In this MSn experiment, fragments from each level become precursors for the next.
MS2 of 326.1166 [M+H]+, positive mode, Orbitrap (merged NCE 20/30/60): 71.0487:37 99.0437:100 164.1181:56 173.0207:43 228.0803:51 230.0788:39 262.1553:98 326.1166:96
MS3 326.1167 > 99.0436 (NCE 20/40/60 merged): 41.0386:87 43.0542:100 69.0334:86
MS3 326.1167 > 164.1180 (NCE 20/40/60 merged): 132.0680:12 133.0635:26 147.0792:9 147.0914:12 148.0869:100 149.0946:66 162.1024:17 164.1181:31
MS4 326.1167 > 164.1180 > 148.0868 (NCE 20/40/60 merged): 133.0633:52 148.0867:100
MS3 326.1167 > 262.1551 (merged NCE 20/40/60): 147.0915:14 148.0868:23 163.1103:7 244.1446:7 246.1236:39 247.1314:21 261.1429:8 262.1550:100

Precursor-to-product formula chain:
C14H20N3O4S+ -(C9H13N3O2S)-> C5H7O2+
C14H20N3O4S+ -(C5H6O4S)-> C9H14N3+ -(CH4)-> C8H10N3+
C14H20N3O4S+ -(O2S)-> C14H20N3O2+
Provide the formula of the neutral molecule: C14H19N3O4S
Assigned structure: Cc1cc2c(cc1NC(=O)C1CCOC1)N(C)S(=O)(=O)N2C
